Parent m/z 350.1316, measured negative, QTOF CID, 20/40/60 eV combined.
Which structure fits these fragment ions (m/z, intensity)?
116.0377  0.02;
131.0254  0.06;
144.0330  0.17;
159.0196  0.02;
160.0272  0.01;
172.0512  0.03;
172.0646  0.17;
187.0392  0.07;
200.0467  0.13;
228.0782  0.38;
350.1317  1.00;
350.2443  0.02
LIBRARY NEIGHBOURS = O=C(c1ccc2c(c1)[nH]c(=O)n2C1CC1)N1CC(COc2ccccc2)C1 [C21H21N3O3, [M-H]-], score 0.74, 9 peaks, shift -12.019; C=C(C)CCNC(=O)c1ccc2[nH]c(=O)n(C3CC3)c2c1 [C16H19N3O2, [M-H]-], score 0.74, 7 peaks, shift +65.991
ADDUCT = [M-H]-
CANDIDATE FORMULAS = C20H18FN3O2 (+1.6 ppm), C15H21N5O3S (+6.7 ppm), C18H17F4N3 (+8.6 ppm), C16H14FN9 (+9.3 ppm), C12H25F3NO5P (-9.6 ppm); 68 CHNOPSFCl formulas within 10 ppm
FORMULA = C20H18FN3O2
RDBE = 13
SMILES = O=C(c1ccc2c(c1)[nH]c(=O)n2C1CC1)N1CC(c2ccc(F)cc2)C1
